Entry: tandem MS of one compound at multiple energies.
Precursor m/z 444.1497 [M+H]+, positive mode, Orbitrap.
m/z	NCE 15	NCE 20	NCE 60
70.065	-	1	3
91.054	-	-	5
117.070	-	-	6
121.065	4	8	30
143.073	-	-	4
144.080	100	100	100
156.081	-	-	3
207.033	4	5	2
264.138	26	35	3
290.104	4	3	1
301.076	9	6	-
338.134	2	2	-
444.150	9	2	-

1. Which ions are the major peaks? 144.080 C10H10N+, 121.065 C8H9O+
2. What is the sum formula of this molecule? C24H21N5O2S
3. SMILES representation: n1ccnc2c(=O)n(CCc3c[nH]c4ccccc34)c(SCc3cccc(OC)c3)nc12
4. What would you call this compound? 3-[2-(1H-INDOL-3-YL)ETHYL]-2-[(3-METHOXYBENZYL)SULFANYL]-4(3H)-PTERIDINONE
